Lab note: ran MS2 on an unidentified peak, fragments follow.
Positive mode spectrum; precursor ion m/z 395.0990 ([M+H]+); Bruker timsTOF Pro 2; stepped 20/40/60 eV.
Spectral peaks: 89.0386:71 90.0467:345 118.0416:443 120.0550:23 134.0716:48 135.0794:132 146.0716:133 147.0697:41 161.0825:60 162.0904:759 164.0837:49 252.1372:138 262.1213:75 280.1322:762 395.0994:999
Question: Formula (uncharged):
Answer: C17H16F2N4O3S
Question: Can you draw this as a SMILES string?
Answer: Cc1[nH]c2ncnc(NC(=O)c3ccc(CS(=O)(=O)C(F)F)cc3)c2c1C
